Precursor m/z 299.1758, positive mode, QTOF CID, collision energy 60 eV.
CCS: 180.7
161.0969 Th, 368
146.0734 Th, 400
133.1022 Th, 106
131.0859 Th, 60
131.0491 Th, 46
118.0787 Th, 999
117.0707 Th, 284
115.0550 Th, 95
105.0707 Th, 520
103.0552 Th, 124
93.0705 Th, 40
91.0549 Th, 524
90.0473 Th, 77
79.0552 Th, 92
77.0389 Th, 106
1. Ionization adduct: [M+H-H2O]+
2. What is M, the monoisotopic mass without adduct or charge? 316.1787
3. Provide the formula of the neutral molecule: C18H24N2O3
4. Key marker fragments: 77.0389 = phenyl
5. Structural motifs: amide; alcohol; benzene ring; alkyne
6. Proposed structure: C#CCC(CO)NC(=O)CNC(=O)c1ccc(C(C)(C)C)cc1
7. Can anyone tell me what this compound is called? 2-[(4-tert-butylphenyl)formamido]-N-(1-hydroxypent-4-yn-2-yl)acetamide
